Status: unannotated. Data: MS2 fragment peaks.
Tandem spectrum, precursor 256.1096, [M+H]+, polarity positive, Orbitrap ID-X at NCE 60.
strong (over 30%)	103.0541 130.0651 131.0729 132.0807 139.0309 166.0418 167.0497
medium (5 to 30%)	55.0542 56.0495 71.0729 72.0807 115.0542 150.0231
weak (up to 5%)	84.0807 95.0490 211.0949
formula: C13H18ClNO2
name: Radafaxine
smiles: CC1NC(C)(C)COC1(O)c1cccc(Cl)c1
